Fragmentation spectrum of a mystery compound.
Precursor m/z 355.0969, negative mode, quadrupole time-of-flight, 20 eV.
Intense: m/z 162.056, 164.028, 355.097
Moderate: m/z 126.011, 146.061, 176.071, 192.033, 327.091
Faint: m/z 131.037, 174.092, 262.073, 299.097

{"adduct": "[M-H]-", "formula": "C18H17ClN4O2", "smiles": "CCc1ccc(O)c(NC(=O)c2nnn(-c3ccccc3Cl)c2C)c1", "name": "1-(2-chlorophenyl)-N-(5-ethyl-2-hydroxyphenyl)-5-methyl-1H-1,2,3-triazole-4-carboxamide"}
